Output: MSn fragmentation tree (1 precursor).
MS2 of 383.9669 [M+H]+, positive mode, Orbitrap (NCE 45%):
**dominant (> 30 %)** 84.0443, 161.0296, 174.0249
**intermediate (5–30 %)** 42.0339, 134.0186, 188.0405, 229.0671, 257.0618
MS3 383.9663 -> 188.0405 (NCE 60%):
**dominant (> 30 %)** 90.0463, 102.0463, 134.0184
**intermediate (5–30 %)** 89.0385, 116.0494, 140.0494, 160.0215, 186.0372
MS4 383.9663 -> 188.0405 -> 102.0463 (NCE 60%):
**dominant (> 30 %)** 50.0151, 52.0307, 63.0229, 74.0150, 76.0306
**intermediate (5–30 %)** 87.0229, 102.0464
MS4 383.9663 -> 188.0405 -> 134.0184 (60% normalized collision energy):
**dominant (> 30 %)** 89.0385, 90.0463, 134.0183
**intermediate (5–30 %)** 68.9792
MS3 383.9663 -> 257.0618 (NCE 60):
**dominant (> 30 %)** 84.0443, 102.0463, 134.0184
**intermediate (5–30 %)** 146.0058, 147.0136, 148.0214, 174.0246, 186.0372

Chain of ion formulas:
C13H11IN3OS+ -(C3H3INO)-> C10H8N2S+ -(C2H2N2)-> C8H6S+
C13H11IN3OS+ -(I)-> C13H11N3OS+
1. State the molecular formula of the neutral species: C13H10IN3OS
2. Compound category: Azoles / Thiazoles
3. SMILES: CC1=NN(c2nc(-c3ccc(I)cc3)cs2)C(=O)C1
4. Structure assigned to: 2-[4-(4-Iodo-phenyl)-thiazol-2-yl]-5-methyl-2,4-dihydro-pyrazol-3-one
